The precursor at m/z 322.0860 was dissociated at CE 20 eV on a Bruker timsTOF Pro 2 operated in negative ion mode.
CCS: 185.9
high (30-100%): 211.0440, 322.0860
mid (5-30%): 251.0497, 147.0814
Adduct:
[M-H]-
Monoisotopic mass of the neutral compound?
323.0940
What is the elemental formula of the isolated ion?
C14H16N3O4S-
Can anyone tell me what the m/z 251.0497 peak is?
C11H11N2O3S-
Formula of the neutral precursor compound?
C14H17N3O4S
Unsaturation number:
8
Top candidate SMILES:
c1ccc(S(=O)(=O)Nc2noc(CC)n2)c2c1CC(C)(C)O2
